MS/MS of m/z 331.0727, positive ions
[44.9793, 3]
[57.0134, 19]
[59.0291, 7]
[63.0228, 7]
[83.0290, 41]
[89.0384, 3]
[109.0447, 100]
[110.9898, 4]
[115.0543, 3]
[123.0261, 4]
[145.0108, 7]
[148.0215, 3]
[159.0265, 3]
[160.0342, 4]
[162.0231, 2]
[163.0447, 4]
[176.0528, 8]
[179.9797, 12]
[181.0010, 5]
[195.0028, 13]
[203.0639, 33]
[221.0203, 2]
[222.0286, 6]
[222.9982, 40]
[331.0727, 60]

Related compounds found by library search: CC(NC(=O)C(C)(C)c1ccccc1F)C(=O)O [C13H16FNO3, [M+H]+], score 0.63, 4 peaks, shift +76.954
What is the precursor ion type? [M+H]+
Candidate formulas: C20H6N6 (+0.1 ppm), C13H16Cl2N4O2 (+1.2 ppm), C17H15FN2S2 (-2.0 ppm), C19H10F4O (-4.1 ppm), C11H20ClFN2O2S2 (+4.7 ppm); 50 CHNOPSFCl formulas within 5 ppm
Formula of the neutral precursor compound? C17H15FN2S2
Main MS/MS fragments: 222.0286 C10H10N2S2+, 123.0261 C7H7S+, 109.0447 C7H6F+
Which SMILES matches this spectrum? Cc1nc(SCc2ccc(F)cc2)c2c3c(sc2n1)CCC3
Instrument: Orbitrap ID-X, MSn scans merged into one pseudo-MS2
Collision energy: NCE 20/40/45/60 merged
